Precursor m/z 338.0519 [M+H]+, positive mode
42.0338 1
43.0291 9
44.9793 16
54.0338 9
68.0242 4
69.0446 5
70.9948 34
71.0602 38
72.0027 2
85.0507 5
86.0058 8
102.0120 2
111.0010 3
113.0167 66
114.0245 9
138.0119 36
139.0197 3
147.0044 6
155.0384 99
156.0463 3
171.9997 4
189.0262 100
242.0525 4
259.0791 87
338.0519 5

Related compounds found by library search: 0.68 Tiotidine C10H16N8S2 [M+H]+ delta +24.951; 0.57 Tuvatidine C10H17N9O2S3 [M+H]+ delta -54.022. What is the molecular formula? C8H15N7O2S3. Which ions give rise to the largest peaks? 259.0791 C8H15N6S2+; 189.0262 C5H9N4S2+; 155.0384 C5H7N4S+. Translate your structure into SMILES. NC(N)=Nc1nc(CSCCC(N)=NS(N)(=O)=O)cs1. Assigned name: famotidine. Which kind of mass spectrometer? Orbitrap ID-X, MSn scans merged into one pseudo-MS2. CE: NCE 15/20/40/60 merged.
